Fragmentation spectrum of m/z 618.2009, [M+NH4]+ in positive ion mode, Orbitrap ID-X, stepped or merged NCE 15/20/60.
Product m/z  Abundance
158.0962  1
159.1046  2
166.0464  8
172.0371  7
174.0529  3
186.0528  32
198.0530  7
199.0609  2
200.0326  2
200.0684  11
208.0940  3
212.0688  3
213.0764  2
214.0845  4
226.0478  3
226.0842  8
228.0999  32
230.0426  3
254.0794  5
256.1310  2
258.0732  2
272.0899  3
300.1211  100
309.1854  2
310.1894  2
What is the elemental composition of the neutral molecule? C26H25F9N2O4. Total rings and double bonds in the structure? 11. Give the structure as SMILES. CCOC(=O)N1c2ccc(C(F)(F)F)cc2C(N(Cc2cc(C(F)(F)F)cc(C(F)(F)F)c2)C(=O)OC)CC1CC. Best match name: Torcetrapib.
